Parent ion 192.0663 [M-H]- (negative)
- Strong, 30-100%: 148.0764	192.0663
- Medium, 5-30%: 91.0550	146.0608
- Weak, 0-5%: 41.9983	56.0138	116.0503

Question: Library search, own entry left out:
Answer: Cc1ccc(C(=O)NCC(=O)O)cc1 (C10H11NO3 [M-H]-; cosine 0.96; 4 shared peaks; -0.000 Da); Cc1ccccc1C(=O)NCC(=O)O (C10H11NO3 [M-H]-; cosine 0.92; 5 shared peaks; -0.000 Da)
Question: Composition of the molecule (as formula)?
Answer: C10H11NO3
Question: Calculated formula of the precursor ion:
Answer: C10H10NO3-
Question: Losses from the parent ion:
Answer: CO2 (carbon dioxide) to 148.0764, CH2O2 (formic acid (or H2O + CO)) to 146.0608
Question: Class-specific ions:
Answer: 41.9983 = cyanate
Question: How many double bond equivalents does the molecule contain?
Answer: 6
Question: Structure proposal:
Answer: Cc1cccc(C(=O)NCC(=O)O)c1
Question: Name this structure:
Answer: 3-Methylhippuric acid
Question: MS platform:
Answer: Orbitrap ID-X, MSn scans merged into one pseudo-MS2
Question: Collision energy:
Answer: merged NCE 20/30/40/60
